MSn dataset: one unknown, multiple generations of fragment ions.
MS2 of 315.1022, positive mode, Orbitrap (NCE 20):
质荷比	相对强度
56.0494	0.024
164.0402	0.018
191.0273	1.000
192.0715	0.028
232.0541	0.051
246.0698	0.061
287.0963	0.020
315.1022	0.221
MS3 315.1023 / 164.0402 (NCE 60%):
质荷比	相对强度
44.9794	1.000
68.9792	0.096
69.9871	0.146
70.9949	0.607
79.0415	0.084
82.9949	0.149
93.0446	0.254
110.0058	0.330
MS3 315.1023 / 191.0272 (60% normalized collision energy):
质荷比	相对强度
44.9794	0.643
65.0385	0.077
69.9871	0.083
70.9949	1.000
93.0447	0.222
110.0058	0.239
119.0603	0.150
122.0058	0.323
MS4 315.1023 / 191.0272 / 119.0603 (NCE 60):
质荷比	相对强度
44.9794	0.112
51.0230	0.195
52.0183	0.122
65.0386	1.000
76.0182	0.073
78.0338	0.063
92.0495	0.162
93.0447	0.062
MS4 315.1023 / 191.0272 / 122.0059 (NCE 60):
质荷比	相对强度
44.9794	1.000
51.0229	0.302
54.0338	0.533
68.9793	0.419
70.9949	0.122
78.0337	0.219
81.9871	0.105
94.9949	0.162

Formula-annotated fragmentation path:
C14H15N6OS+, minus C6H7N4O gives C8H8N2S+
C14H15N6OS+, minus C5H8N4 gives C9H7N2OS+
{"adduct": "[M+H]+", "formula": "C14H14N6OS", "smiles": "Cc1nc(-n2cccc2)sc1C(=O)N1CC(n2ccnn2)C1"}
